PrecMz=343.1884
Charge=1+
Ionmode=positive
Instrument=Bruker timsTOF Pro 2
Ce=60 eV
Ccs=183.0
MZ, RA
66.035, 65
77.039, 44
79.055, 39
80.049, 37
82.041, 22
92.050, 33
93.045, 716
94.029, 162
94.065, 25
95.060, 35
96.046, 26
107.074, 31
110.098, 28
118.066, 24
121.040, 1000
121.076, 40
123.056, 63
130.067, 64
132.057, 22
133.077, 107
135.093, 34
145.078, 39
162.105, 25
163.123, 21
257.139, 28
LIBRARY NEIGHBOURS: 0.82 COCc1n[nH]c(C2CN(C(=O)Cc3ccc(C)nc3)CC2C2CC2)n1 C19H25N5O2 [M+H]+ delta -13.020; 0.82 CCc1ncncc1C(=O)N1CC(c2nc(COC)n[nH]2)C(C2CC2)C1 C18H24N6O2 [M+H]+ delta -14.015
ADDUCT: [M+H]+
FORMULA: C17H22N6O2
FRAGMENTS: 145.078 C9H9N2+; 133.077 C8H9N2+; 123.056 C6H7N2O+; 121.040 C6H5N2O+; 93.045 C5H5N2+; 80.049 C5H6N+; 79.055 C6H7+; 77.039 C6H5+
SMILES: COCc1n[nH]c(C2CN(C(=O)c3cncnc3C)CC2C2CC2)n1
